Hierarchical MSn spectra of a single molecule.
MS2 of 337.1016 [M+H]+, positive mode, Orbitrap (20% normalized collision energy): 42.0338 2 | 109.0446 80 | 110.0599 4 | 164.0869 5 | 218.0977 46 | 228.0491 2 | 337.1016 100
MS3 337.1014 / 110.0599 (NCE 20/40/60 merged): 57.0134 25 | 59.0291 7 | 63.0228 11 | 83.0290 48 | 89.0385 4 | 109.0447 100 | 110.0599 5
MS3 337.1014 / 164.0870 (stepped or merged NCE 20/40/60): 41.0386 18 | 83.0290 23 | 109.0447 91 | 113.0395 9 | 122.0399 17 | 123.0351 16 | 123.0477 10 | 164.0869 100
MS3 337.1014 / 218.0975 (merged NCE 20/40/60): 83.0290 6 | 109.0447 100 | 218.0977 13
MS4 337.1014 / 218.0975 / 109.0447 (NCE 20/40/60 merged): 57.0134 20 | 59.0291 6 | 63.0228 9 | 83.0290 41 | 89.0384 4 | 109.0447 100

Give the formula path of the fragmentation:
C16H18FN2O3S+, minus C10H10FNO2S gives C6H8NO+
Predicted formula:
C16H17FN2O3S
Identify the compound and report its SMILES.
Cc1cc(OC2CN(S(=O)(=O)Cc3ccc(F)cc3)C2)ccn1
